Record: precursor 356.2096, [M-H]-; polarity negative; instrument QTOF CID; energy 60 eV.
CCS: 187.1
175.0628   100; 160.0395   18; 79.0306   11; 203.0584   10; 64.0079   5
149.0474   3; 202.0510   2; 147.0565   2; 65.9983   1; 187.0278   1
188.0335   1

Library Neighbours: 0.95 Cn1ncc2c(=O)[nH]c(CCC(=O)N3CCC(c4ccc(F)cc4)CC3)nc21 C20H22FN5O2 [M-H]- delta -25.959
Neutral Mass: 357.2165
Candidate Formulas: C19H27N5O2 (+1.1 ppm), C18H32ClN3O2 (-4.0 ppm), C18H31NO6 (+4.9 ppm), C16H28F5N3 (-9.7 ppm); 29 CHNOPSFCl formulas within 10 ppm
Formula: C19H27N5O2
Precursor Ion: C19H26N5O2-
Rdbe: 9
Smiles: Cn1ncc2c(=O)[nH]c(CCC(=O)N3CCC(C4CCCCC4)C3)nc21
